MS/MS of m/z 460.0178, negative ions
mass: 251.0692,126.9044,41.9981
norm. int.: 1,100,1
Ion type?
[M-H]-
Calculate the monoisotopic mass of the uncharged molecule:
461.0248
Which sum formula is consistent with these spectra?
C16H17FIN3O4
Exercise: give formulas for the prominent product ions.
126.9044 I-
Any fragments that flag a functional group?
126.9044 = iodide
What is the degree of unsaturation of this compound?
9
Class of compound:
Pyridinecarboxylic acids and derivatives
What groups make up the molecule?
amide, alcohol, aniline nitrogen, benzene ring, pyridine, aryl fluoride
SMILES:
Cc1cc(C(=O)NOCCO)c(Nc2ccc(I)cc2F)n(C)c1=O
Instrument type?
Orbitrap ID-X
Which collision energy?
60% (normalized)
